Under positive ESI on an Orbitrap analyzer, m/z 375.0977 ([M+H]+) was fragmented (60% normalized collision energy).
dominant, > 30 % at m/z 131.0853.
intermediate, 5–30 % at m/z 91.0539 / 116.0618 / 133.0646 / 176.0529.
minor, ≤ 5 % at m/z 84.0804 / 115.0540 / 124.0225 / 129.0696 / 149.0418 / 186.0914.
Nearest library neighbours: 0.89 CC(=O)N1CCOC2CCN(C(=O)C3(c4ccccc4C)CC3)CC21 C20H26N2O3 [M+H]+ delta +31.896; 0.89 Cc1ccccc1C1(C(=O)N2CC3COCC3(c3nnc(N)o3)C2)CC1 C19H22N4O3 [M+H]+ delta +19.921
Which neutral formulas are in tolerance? C12H21F6O2PS (0.0 ppm), C19H16F2N2O2S (+1.0 ppm), C15H20Cl2N4O3 (-2.2 ppm), C12H20ClF5O5 (-4.1 ppm), C19H19FN2OS2 (-5.0 ppm); 77 CHNOPSFCl formulas within 5 ppm
Identify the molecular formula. C19H16F2N2O2S
Note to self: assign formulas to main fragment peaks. 176.0529 C10H10NS+, 91.0539 C7H7+
Putative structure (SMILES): Cc1ccc(-c2cnc(SCC(=O)Nc3cc(F)ccc3F)o2)cc1C
